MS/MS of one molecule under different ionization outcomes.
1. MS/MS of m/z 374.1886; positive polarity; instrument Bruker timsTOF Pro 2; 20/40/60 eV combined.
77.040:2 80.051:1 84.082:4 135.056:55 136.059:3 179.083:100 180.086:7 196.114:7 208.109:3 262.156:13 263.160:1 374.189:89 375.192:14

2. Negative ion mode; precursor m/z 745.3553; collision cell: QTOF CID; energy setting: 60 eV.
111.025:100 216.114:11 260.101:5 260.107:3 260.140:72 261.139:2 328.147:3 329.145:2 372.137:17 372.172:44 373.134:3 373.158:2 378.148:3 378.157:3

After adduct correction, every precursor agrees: 373.1813 from 374.1886 as [M+H]+; 373.1813 from 745.3553 as [2M-H]-.
{"formula": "C20H24FN3O3", "fragments": "from the [2M-H]- precursor, 260.140 C14H18N3O2-, 216.114 C12H14N3O-, 111.025 C6H4FO-", "name": "rac-1-[(5R,7S)-5,7-dimethyl-1H,4H,5H,7H-pyrano[3,4-c]pyrazole-3-carbonyl]-4-(3-fluorophenoxy)piperidine", "smiles": "CC1Cc2c(C(=O)N3CCC(Oc4cccc(F)c4)CC3)n[nH]c2C(C)O1"}
